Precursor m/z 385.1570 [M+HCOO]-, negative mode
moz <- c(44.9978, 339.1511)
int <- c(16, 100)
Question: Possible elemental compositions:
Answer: C14H29ClN2O3S (+0.2 ppm), C20H21FN2O2 (+0.3 ppm), C12H23ClF2N6O (-0.6 ppm), C10H19F3N8O2 (+1.4 ppm); 23 CHNOPSFCl formulas within 5 ppm
Question: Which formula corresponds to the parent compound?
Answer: C20H21FN2O2
Question: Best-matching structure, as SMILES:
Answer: C(Nc1ccc(F)cc1)C(=O)C1CC(=O)N(Cc2ccc(C)cc2)C1
Question: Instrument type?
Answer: Orbitrap ID-X
Question: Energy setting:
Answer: NCE 15%
